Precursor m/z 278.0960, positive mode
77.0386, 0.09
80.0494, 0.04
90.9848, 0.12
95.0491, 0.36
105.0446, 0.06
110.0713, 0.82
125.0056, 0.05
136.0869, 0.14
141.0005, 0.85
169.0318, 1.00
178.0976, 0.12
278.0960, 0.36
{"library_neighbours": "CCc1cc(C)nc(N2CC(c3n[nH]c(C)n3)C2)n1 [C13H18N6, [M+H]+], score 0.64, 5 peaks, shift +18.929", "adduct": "[M+H]+", "formula": "C13H15N3O2S", "diagnostic_ions": "77.0386 = phenyl", "smiles": "c1c(C2CC2)nnn1CCS(=O)(=O)c1ccccc1", "instrument": "Orbitrap ID-X", "collision_energy": "NCE 30%"}
